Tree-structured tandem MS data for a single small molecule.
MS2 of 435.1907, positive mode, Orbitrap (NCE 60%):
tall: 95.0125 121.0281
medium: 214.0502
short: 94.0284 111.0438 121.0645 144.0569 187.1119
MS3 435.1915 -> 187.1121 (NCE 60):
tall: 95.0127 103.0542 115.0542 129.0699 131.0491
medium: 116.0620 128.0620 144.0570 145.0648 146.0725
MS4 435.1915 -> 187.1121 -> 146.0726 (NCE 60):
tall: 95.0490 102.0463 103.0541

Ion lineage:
C25H27N2O5+ -(C12H12N2O4)-> C13H15O+ -(C3H5)-> C10H10O+
1. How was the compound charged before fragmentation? [M+H]+
2. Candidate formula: C25H26N2O5
3. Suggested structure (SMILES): N(C(=O)c1ccco1)c1ccc(C(=O)NCC2(c3ccc(OC)cc3)CCOCC2)cc1
4. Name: JW 55
